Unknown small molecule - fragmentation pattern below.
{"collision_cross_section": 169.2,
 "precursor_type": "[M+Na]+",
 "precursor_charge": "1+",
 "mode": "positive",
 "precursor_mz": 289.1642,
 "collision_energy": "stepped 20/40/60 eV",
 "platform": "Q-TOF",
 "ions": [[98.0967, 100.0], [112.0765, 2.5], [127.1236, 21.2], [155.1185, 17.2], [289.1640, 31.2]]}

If [M+Na]+ is correct, the neutral compound is 289.1642 - 22.9892 = 266.1750 Da.
Formula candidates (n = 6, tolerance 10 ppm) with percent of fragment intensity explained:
C10H23FN4O3 -1.7 ppm, 86%
C13H22N4O2 +2.6 ppm, 100%
C11H27N2O3P -3.6 ppm, 86%
C8H23ClN8 +5.9 ppm, 86%
Result: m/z 112.0765 explained (C6H10NO+, C13H22N4O2); not explained (C8H23ClN8).
Best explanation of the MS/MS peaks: C13H22N4O2 (+2.6 ppm, RDBE 5).
Consistent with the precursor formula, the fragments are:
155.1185 C8H15N2O+, loss of C5H7N2NaO
127.1236 C7H15N2+, loss of C6H7N2NaO2
98.0967 C6H12N+, loss of C7H10N3NaO2
The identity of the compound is n1c(CN(C)C2(C(N)=O)CCCC2)noc1CCC, formula C13H22N4O2.
